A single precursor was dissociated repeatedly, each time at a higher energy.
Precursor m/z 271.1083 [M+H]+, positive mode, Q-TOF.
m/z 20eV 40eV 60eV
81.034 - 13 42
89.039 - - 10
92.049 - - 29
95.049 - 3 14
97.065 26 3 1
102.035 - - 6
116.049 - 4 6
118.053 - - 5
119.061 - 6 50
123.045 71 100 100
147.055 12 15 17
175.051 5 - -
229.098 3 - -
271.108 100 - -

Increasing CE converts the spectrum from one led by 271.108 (C15H15N2O3+) to one led by 123.045 (C7H7O2+).
FRAGMENTS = 147.055 C8H7N2O+, 123.045 C7H7O2+, 119.061 C7H7N2+, 97.065 C6H9O+, 95.049 C6H7O+, 92.049 C6H6N+, 81.034 C5H5O+
FORMULA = C15H14N2O3
SMILES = Cc1cc(C(=O)Nc2ccc3c(c2)CC(=O)N3)c(C)o1
